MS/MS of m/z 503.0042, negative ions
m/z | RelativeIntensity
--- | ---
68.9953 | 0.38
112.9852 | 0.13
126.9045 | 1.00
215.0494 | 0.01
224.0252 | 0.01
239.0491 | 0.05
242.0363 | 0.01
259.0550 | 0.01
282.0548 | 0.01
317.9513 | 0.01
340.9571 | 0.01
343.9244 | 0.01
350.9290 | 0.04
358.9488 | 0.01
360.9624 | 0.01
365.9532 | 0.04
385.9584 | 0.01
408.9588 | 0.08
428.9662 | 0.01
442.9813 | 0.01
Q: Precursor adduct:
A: [M-H]-
Q: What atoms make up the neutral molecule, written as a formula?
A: C17H15F2IN4O4
Q: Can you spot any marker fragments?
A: 126.9045 = iodide
Q: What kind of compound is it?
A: Pyrido2,3-dpyrimidines
Q: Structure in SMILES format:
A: c1cc(I)cc(F)c1Nc1c(F)c(=O)n(C)c2ncn(CC(O)CO)c(=O)c12
Q: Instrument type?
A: Orbitrap ID-X
Q: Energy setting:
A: 60% (normalized)
